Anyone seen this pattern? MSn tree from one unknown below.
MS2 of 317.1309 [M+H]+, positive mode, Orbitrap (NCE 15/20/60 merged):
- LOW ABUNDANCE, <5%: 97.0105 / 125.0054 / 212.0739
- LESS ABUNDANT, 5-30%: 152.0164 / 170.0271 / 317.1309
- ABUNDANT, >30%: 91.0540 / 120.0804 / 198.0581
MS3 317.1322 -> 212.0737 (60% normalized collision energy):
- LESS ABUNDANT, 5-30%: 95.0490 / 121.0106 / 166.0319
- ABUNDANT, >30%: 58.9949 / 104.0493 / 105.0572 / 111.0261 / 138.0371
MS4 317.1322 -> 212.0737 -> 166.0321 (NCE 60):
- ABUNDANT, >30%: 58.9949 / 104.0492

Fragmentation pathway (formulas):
C17H21N2O2S+ -(C7H7N)-> C10H14NO2S+ -(C2H6O)-> C8H8NOS+
Formula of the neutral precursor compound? C17H20N2O2S. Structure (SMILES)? CCOC(=O)c1c(N)sc2c1CCN(Cc1ccccc1)C2. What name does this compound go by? Tinoridine.
